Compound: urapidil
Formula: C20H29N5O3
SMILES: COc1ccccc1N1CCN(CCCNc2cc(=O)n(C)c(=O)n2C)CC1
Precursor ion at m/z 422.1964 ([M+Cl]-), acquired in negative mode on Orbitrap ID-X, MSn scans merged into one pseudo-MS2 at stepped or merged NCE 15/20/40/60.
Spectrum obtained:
422.1948 (6)
386.2180 (100)
329.1969 (6)
272.1757 (4)
237.1346 (10)
217.1338 (7)
180.0770 (16)
177.1025 (2)
154.0612 (3)
134.0605 (7)
123.0559 (3)
54.0345 (12)
41.0030 (2)
